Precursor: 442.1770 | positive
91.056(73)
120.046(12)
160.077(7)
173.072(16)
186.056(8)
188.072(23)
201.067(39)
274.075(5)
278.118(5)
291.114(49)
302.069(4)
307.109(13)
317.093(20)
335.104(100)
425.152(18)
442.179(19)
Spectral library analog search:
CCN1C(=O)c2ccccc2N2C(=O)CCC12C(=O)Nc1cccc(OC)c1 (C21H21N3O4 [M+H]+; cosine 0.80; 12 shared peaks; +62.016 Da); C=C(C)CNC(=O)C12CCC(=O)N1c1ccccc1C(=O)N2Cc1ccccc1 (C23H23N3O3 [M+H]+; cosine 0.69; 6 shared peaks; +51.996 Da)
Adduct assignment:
[M+H]+
Suggest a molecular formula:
C26H23N3O4
Major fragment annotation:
335.104 C19H15N2O4+; 291.114 C18H15N2O2+; 91.056 C7H7+
Proposed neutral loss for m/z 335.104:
C7H9N
Any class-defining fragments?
91.056 = benzyl/tropylium
What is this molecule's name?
4-benzyl-N-(3-methoxyphenyl)-1,5-dioxo-1H,2H,3H,3aH,4H,5H-pyrrolo[1,2-a]quinazoline-3a-carboxamide
Elucidated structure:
COc1cccc(NC(=O)C23CCC(=O)N2c2ccccc2C(=O)N3Cc2ccccc2)c1
Instrument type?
Bruker timsTOF Pro 2
CE:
stepped 20/40/60 eV
Collision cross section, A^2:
206.2
